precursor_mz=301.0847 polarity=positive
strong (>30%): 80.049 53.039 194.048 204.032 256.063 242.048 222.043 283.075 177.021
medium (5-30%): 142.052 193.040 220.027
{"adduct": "[M+H]+", "candidate_formulas": "C15H13ClN4O (-1.2 ppm), C12H16N2O5S (-1.9 ppm), C10H10F2N6O3 (-2.7 ppm); 29 CHNOPSFCl formulas within 5 ppm", "formula": "C15H13ClN4O", "neutral_losses": "CH3NO (formamide (or NH3 + CO)) to 256.063", "smiles": "N#CC1(CC(=O)Nc2ccn(-c3ccccc3Cl)n2)CC1", "instrument": "Orbitrap ID-X", "collision_energy": "NCE 45"}
